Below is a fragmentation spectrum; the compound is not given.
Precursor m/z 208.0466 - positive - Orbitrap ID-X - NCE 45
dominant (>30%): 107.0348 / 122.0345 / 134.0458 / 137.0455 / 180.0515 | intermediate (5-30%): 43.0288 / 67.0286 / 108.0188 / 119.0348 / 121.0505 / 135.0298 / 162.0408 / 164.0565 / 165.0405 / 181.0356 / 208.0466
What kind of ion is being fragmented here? [M+H]+
Fragment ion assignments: 180.0515 C6H6N5O2+; 165.0405 C6H5N4O2+; 164.0565 C6H6N5O+; 162.0408 C6H4N5O+; 134.0458 C5H4N5+; 121.0505 C5H5N4+; 119.0348 C5H3N4+
Top-ranked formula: C7H5N5O3
IHD? 8
So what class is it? Organoheterocyclic compounds / Pteridines and derivatives
Biosynthetic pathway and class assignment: Alkaloids / Pseudoalkaloids
Structure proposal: Nc1nc(=O)c2nc(C(=O)O)cnc2[nH]1
Chemical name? pterin-6-carboxylic acid
